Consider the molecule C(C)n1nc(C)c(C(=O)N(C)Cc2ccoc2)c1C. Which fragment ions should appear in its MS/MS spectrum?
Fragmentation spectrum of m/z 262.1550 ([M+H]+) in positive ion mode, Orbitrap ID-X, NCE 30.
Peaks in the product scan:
81.033;100 84.081;2 123.055;4 132.044;10 151.086;68 205.133;7 262.155;29
